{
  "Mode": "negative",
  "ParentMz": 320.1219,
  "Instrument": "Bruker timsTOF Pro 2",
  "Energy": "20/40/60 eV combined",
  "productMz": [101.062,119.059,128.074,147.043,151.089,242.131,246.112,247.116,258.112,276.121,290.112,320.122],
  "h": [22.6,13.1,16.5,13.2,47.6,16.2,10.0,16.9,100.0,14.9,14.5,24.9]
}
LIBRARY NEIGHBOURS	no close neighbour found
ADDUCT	[M-H]-
CANDIDATE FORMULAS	C11H23N5O2S2 (-0.4 ppm), C16H17F2N3O2 (+0.9 ppm), C10H19N5O7 (+2.3 ppm), C21H20ClN (+2.3 ppm), C8H21F2N5O4S (+2.9 ppm); 43 CHNOPSFCl formulas within 10 ppm
FORMULA	C16H17F2N3O2
SMILES	[nH]1ccnc1C1OCCCC1C(=O)NCc1cc(F)ccc1F
NAME	(2R,3R)-N-[(2,5-difluorophenyl)methyl]-2-(1H-imidazol-2-yl)oxane-3-carboxamide
